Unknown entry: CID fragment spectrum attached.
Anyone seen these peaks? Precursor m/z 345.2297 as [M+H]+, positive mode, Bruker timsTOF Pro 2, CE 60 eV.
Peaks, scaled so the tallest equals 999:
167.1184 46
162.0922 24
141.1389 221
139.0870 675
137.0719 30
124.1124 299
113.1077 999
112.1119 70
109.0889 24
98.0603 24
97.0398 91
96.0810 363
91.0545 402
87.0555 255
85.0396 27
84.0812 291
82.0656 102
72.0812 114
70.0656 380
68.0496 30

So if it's [M+H]+, the molecule itself is 345.2297 - 1.0073 = 344.2224 Da.
21 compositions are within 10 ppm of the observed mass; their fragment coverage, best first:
C17H33N2O3P -1.3 ppm, 98%
C19H28N4O2 +3.5 ppm, 98%
C12H25FN10O +8.0 ppm, 98%
C16H29FN4O3 +0.2 ppm, 97%
C16H32N4O2S -6.3 ppm, 97%
Fragment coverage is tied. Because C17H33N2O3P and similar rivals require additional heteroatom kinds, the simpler C19H28N4O2 is chosen (+3.5 ppm; RDBE 8).
So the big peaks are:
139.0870 C7H11N2O+, loss of C12H18N2O
113.1077 C6H13N2+, loss of C13H16N2O2
96.0810 C6H10N+, loss of C13H19N3O2
91.0545 C7H7+, loss of C12H22N4O2; benzyl/tropylium
70.0656 C4H8N+, loss of C15H21N3O2; pyrrolinium (proline/pyrrolidine immonium)
Which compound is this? N-[2-({[1,3'-bipyrrolidine]-1'-carbonyl}amino)ethyl]-2-phenylacetamide, C19H28N4O2, SMILES O=C(Cc1ccccc1)NCCNC(=O)N1CCC(N2CCCC2)C1.
